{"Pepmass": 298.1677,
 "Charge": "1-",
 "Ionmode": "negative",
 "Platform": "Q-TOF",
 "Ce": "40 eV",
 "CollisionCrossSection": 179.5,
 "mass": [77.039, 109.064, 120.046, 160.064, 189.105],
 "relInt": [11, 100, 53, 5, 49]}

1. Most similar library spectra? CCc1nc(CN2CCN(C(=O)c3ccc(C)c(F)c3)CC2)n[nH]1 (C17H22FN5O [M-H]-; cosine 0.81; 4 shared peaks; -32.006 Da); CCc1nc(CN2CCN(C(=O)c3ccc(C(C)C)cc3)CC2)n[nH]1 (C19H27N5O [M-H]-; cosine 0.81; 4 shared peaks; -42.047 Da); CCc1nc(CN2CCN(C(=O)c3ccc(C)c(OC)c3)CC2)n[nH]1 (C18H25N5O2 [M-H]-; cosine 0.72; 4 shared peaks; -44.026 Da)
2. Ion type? [M-H]-
3. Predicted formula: C16H21N5O
4. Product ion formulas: 189.105 C11H13N2O-, 120.046 C7H6NO-, 77.039 C6H5-
5. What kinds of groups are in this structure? amide, tertiary amine, benzene ring, piperazine
6. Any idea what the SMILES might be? C1CN(C(=O)c2ccccc2)CCN1Cc1n[nH]c(CC)n1
